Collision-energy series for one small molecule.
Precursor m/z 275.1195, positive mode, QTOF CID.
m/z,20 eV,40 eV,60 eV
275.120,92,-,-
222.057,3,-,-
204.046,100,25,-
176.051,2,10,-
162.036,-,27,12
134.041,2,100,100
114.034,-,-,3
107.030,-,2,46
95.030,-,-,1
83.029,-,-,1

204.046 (C11H7FNO2+) is most intense at low collision energy but is overtaken by 134.041 (C8H5FN+) at high collision energy.
1. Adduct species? [M+H]+
2. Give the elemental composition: C15H15FN2O2
3. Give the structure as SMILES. Cc1oc(-c2ccccc2F)nc1C(=O)N1CCCC1
4. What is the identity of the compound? 2-(2-fluorophenyl)-5-methyl-4-(pyrrolidine-1-carbonyl)-1,3-oxazole
